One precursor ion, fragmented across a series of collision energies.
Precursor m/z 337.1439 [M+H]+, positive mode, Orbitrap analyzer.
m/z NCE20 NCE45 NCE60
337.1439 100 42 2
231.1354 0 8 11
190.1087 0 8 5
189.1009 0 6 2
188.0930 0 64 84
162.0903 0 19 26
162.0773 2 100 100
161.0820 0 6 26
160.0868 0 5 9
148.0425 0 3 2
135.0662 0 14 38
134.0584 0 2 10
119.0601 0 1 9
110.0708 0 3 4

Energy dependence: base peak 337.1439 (C14H21N6O2S+) at low CE -> 162.0773 (C7H8N5+) at high CE.
1. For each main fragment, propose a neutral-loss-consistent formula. 231.1354 C11H15N6+, 188.0930 C9H10N5+, 162.0773 C7H8N5+, 161.0820 C8H9N4+, 135.0662 C6H7N4+, 134.0584 C6H6N4+
2. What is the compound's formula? C14H20N6O2S
3. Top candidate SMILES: CN(CC1CN(c2ccc3nnc(C)n3n2)C1)S(=O)(=O)C1CC1
